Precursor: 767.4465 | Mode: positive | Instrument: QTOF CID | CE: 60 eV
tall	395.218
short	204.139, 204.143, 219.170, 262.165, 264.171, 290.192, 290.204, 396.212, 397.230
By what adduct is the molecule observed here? [2M+Na]+
Neutral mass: 372.2274
Which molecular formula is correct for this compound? C19H28N6O2
Deduced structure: Cc1cc(CN(C)C(=O)c2nc(C)c(C)c(N3CCC(N(C)C)C3)n2)no1
